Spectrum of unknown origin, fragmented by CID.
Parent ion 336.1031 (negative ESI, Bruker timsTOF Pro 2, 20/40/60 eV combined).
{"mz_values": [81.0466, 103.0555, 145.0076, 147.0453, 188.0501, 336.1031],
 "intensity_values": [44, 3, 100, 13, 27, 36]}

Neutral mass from [M-H]-: 336.1031 + 1.0073 = 337.1104 Da.
Taking C15H19N3O4S from the 69 candidates at 10 ppm (+2.2 ppm error, RDBE 8).
Diagnostic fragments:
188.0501 C6H10N3O2S-, loss of C9H8O2
147.0453 C9H7O2-, loss of C6H11N3O2S
145.0076 C4H5N2O2S-, loss of C11H13NO2
81.0466 C4H5N2-, loss of C11H13NO4S
In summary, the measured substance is CCN(C(Cc1ccccc1)C(=O)O)S(=O)(=O)c1cnn(C)c1, of composition C15H19N3O4S.
